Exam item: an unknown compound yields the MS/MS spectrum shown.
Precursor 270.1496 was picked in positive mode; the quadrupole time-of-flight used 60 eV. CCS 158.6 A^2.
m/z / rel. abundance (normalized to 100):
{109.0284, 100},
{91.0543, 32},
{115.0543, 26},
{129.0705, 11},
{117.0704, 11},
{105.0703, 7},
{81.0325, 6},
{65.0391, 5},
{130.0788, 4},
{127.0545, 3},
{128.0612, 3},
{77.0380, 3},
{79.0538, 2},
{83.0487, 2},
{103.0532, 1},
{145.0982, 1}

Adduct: [M+H-H2O]+
Neutral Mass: 287.1521
Precursor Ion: C17H20NO2+
Fragments: 129.0705 C10H9+; 117.0704 C9H9+; 115.0543 C9H7+; 109.0284 C6H5O2+; 91.0543 C7H7+
Diagnostic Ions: 91.0543 = benzyl/tropylium, 77.0380 = phenyl
Formula: C17H21NO3
Rdbe: 8
Groups: amide, alcohol, benzene ring, furan
Smiles: Cc1ccoc1C(=O)NCC(C)(CO)Cc1ccccc1
